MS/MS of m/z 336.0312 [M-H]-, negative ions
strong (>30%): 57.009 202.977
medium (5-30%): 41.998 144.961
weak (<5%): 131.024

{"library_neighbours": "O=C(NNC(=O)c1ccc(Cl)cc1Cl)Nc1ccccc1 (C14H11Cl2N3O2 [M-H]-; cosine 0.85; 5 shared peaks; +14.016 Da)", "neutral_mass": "337.0385", "formula": "C15H13Cl2N3O2", "precursor_ion": "C15H12Cl2N3O2-", "fragments": "57.009 CHN2O-, 41.998 CNO-", "smiles": "Cc1cccc(NC(=O)NNC(=O)c2ccc(Cl)c(Cl)c2)c1", "name": "2-(3,4-dichlorobenzoyl)-N-(3-methylphenyl)hydrazinecarboxamide", "instrument": "Orbitrap ID-X", "collision_energy": "60% (normalized)"}
